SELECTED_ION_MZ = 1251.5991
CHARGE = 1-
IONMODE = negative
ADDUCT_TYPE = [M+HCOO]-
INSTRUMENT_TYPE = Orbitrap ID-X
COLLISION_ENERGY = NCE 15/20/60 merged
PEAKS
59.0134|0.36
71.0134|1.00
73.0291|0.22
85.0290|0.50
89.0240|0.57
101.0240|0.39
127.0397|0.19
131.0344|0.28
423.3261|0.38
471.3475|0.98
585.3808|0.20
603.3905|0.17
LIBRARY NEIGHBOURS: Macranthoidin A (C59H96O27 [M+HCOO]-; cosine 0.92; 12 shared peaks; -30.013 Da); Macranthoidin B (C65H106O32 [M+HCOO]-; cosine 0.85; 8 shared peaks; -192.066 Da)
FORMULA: C58H94O26
DIAGNOSTIC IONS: 59.0134 = acetate or sugar cross-ring ion
SMILES: OC1C(OC2C(OC3CCC4(C)C(CCC5(C)C4CC=C4C6CC(C)(C)CCC6(C(=O)OC6OC(CO)C(OC7OC(CO)C(O)C(O)C7O)C(O)C6O)CCC45C)C3(C)CO)OCC(O)C2OC2OCC(O)C(O)C2O)OC(C)C(O)C1O
NAME: Fulvotomentoside A
